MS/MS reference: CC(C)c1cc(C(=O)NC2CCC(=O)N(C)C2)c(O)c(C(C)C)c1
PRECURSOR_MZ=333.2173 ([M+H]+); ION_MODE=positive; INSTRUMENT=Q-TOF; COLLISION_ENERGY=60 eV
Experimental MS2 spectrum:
205.1228 100
91.0545 86
107.0493 74
105.0699 60
149.0969 37
162.1048 35
79.0539 34
115.0546 27
Ion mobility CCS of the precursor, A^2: 193.4
